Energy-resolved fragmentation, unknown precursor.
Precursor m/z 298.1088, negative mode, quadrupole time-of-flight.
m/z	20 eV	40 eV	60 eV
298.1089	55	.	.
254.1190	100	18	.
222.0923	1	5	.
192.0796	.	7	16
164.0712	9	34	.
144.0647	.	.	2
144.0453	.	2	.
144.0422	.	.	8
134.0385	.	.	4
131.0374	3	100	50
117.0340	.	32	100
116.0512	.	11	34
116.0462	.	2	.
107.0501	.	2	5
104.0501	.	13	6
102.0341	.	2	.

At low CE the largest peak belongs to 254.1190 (C16H16NO2-); by high CE, 117.0340 (C8H5O-) is largest.
1. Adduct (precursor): [M-H]-
2. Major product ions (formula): 254.1190 C16H16NO2-, 164.0712 C9H10NO2-, 131.0374 C8H5NO-, 117.0340 C8H5O-, 116.0512 C8H6N-, 104.0501 C7H6N-
3. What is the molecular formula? C17H17NO4
4. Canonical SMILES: c1cc(CNC(=O)C(OC)c2ccccc2)ccc1C(=O)O
